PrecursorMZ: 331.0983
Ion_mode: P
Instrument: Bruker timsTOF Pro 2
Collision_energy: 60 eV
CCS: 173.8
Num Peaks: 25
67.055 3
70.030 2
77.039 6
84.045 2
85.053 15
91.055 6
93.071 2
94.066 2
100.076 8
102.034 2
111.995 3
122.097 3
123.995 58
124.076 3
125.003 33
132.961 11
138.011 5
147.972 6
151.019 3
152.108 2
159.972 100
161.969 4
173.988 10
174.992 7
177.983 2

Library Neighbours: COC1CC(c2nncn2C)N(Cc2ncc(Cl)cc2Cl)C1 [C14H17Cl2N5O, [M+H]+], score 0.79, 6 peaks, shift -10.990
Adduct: [M+H]+
Candidate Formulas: C11H15FN6O3S (0.0 ppm), C15H20Cl2N2O2 (+2.5 ppm), C14H20ClN2O3P (+3.1 ppm), C21H14O4 (+5.5 ppm); 82 CHNOPSFCl formulas within 10 ppm
Formula: C15H20Cl2N2O2
Fragments: 159.972 C6H4Cl2N+, 123.995 C6H3ClN+, 85.053 C4H7NO+
Smiles: OC1CCCC1C1COCCN1Cc1ncc(Cl)cc1Cl
Name: 2-{4-[(3,5-dichloropyridin-2-yl)methyl]morpholin-3-yl}cyclopentan-1-ol
